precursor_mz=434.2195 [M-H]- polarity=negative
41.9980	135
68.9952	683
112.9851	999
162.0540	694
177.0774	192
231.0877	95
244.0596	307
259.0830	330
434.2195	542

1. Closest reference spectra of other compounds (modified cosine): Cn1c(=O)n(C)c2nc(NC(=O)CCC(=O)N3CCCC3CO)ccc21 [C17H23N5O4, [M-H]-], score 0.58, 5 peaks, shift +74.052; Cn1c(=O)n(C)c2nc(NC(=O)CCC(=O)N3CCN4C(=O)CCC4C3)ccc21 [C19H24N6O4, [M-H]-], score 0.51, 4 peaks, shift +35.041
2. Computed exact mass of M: 435.2270
3. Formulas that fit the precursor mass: C18H36F3NO5S (+0.3 ppm), C24H29N5O3 (-0.6 ppm), C19H29F4N5O2 (+2.4 ppm), C18H35Cl2N7O (-2.8 ppm), C14H30ClF4N9 (+4.4 ppm); 45 CHNOPSFCl formulas within 5 ppm
4. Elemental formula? C24H29N5O3
5. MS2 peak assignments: 259.0830 C12H11N4O3-; 244.0596 C11H8N4O3-; 231.0877 C11H11N4O2-; 177.0774 C8H9N4O-; 162.0540 C7H6N4O-; 41.9980 CNO-
6. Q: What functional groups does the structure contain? amide; benzene ring; pyridine; piperidine; imidazole
7. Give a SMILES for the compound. Cn1c(=O)n(C)c2nc(NC(=O)CCC(=O)N3CCC(C)(c4ccccc4)CC3)ccc21
8. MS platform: Orbitrap ID-X
9. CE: NCE 20/45/60 merged
